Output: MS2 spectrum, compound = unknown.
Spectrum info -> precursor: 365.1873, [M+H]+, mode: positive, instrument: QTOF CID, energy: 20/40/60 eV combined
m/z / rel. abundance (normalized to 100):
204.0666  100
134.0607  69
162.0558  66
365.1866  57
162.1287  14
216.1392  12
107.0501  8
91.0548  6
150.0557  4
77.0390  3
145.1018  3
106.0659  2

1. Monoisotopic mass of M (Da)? 364.1787
2. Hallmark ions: 91.0548 = benzyl/tropylium, 77.0390 = phenyl
3. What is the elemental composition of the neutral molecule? C22H24N2O3
4. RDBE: 12
5. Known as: 4-[3-(2-benzylpyrrolidin-1-yl)-3-oxopropyl]-3,4-dihydro-2H-1,4-benzoxazin-3-one
6. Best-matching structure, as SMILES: O=C1COc2ccccc2N1CCC(=O)N1CCCC1Cc1ccccc1
